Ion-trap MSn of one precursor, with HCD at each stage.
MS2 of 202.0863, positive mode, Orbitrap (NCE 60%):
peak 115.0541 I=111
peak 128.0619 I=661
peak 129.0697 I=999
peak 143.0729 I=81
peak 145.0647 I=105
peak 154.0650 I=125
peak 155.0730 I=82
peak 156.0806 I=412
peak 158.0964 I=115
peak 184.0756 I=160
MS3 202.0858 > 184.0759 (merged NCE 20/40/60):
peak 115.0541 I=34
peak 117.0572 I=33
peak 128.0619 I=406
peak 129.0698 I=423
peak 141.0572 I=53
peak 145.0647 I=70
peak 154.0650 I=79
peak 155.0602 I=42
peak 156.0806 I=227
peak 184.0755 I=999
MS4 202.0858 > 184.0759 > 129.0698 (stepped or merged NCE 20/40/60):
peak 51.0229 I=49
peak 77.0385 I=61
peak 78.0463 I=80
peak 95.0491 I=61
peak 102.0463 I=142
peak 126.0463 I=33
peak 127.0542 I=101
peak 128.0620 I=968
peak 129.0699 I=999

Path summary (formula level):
C12H12NO2+ -(H2O)-> C12H10NO+ -(C2HNO)-> C10H9+
- Anyone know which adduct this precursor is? [M+H]+
- Molecular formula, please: C12H11NO2
- Which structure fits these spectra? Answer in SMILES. c1cccc2nc(C)c(C(=O)O)c(C)c12
